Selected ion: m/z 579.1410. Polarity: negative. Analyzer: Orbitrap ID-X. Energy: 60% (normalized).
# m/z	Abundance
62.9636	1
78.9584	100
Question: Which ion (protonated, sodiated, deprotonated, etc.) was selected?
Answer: [M-H]-
Question: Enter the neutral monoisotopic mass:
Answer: 580.1483
Question: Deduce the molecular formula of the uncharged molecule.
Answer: C23H26FN6O9P
Question: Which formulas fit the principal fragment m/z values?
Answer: 78.9584 O3P-
Question: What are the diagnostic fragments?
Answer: 78.9584 = metaphosphate
Question: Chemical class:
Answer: Aniline and substituted anilines
Question: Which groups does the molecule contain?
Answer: lactam; methoxy; aniline nitrogen; phosphate; benzene ring; pyridine; pyrimidine
Question: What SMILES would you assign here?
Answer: COc1cc(Nc2ncc(F)c(Nc3ccc4c(n3)N(COP(=O)(O)O)C(=O)C(C)(C)O4)n2)cc(OC)c1OC
Question: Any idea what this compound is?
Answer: Fostamatinib
